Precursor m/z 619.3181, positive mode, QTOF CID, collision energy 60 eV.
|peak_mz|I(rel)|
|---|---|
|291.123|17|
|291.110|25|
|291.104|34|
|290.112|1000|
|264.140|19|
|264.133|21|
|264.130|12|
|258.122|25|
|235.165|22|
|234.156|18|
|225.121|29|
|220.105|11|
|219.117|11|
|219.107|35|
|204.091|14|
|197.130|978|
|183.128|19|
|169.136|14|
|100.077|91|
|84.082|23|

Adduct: [2M+Na]+
Formula: C13H22N4O4
Precursor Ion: C26H44N8NaO8+
Diagnostic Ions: 100.077 = methylene-morpholinium
Smiles: C(=O)(CN1CCCC1C(=O)N1CCOCC1)NC(=O)NC
Name: 3-methyl-1-{2-[2-(morpholine-4-carbonyl)pyrrolidin-1-yl]acetyl}urea
